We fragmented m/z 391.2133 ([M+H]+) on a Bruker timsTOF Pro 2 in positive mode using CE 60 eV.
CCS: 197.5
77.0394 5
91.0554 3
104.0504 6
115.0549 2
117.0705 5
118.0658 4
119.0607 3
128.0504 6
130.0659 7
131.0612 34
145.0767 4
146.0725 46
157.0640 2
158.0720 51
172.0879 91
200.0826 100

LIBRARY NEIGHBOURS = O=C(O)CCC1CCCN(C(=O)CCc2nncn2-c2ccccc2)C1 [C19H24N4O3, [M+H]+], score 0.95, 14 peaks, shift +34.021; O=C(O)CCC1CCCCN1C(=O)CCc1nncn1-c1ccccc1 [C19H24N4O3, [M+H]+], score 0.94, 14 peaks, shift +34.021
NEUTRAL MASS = 390.2056
CANDIDATE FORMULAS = C12H31FN6O5S (-0.1 ppm), C23H26N4O2 (+1.1 ppm), C13H24F2N10O2 (+2.2 ppm), C22H31ClN2O2 (-3.5 ppm); 76 CHNOPSFCl formulas within 10 ppm
FORMULA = C23H26N4O2
FRAGMENTS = 200.0826 C11H10N3O+; 172.0879 C10H10N3+; 158.0720 C9H8N3+; 146.0725 C8H8N3+; 130.0659 C9H8N+; 117.0705 C9H9+; 91.0554 C7H7+; 77.0394 C6H5+
GROUPS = amide, alcohol, benzene ring, piperidine
SMILES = O=C(CCc1nncn1-c1ccccc1)N1CCC(c2ccccc2)C(CO)C1
